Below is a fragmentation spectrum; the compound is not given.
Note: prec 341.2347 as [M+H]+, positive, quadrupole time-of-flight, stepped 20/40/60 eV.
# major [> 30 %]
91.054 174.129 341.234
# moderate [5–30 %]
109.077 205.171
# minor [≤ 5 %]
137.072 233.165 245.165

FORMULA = C20H28N4O
SMILES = Cc1cc(C)n(CC(=O)N(C)C2CCCN(Cc3ccccc3)C2)n1
